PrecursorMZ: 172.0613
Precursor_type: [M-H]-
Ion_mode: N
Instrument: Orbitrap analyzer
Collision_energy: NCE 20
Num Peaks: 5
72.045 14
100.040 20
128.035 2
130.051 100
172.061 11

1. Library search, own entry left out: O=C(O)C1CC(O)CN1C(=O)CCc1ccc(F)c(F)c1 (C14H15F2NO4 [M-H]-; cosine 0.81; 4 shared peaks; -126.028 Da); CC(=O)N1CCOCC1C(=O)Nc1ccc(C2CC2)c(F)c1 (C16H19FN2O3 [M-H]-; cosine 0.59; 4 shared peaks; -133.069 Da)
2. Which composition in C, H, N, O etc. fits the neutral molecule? C7H11NO4
3. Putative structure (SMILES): CC(=O)N1CC(O)CC1C(=O)O
